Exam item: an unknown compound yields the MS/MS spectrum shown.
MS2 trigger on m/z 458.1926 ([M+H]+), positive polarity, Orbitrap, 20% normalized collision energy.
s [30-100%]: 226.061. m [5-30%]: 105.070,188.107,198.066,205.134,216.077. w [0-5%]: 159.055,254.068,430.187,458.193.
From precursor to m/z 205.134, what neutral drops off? C12H7N5O2. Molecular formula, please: C24H23N7O3. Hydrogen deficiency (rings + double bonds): 17. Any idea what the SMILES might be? O=C(Cn1cnc2c(nnn2-c2ccccc2)c1=O)NCc1ccccc1CN1CCCC1=O.
